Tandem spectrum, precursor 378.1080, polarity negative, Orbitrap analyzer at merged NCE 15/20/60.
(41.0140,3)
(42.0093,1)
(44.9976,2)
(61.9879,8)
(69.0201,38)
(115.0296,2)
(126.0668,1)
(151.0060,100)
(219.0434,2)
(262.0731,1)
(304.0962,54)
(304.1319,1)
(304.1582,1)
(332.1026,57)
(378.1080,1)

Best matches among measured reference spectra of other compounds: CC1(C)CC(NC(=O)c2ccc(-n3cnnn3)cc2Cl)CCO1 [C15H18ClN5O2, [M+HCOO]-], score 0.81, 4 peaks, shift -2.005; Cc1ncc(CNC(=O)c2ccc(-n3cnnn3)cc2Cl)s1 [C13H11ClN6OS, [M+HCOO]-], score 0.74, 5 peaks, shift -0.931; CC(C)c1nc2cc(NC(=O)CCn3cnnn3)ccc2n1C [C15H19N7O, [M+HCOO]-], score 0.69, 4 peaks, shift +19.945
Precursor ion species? [M+HCOO]-
Candidate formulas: C13H26Cl2FNOS (+0.5 ppm), C14H15F4N3O2 (-0.7 ppm), C14H16ClN7O (-2.1 ppm); 39 CHNOPSFCl formulas within 5 ppm
What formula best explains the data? C14H16ClN7O
Which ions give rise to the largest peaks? 332.1026 C14H15ClN7O-, 69.0201 CHN4-
What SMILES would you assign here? O=C(CCCn1cnnn1)NCCn1cnc2cc(Cl)ccc21
